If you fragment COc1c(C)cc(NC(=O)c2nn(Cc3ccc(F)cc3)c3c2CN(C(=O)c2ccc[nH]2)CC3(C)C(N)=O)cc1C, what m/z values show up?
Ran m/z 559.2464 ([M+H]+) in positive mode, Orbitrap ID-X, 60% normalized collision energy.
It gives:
mz = [94.029, 109.045, 178.061, 180.077, 182.060, 190.087, 196.072, 202.067]
intensity = [62, 999, 34, 66, 30, 43, 29, 47]
ion = ["C5H4NO+", "C7H6F+", "C8H8N3O2+", "C8H10N3O2+", "", "", "", ""]
